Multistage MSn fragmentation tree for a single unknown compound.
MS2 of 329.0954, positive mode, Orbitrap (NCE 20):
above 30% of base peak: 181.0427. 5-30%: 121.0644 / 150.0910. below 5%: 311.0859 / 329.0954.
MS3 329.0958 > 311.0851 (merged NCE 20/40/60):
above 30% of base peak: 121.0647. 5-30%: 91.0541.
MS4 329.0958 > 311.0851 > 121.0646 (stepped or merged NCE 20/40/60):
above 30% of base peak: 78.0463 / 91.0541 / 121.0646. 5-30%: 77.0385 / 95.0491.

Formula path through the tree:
C17H17N2O3S+ -(H2O)-> C17H15N2O2S+ -(C9H6N2OS)-> C8H9O+
Question: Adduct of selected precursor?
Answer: [M+H]+
Question: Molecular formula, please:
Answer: C17H16N2O3S
Question: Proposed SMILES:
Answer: COc1ccc(CC(=O)NCc2cc(-c3cccs3)on2)cc1
